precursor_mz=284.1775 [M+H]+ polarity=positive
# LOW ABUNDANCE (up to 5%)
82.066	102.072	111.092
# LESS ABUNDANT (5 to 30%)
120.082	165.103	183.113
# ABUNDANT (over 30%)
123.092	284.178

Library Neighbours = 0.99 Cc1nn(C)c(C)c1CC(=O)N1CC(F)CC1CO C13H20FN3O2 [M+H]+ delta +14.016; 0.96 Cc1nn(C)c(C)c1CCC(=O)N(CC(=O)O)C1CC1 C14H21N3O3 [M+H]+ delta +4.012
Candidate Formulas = C11H23F2N3O3 (-1.9 ppm), C14H22FN3O2 (+2.2 ppm), C13H27ClFNO2 (-4.3 ppm), C9H25N5O3S (+8.5 ppm), C11H26FN3O2S (-9.7 ppm); 13 CHNOPSFCl formulas within 10 ppm
Formula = C14H22FN3O2
Fragments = 165.103 C9H13N2O+; 123.092 C7H11N2+; 120.082 C5H11FNO+; 102.072 C5H9FN+
Groups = amide, alcohol, pyrrolidine, pyrazole
Smiles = Cc1nn(C)c(C)c1CCC(=O)N1CC(F)CC1CO
Instrument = Bruker timsTOF Pro 2
Collision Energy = 20/40/60 eV combined
Ccs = 159.3
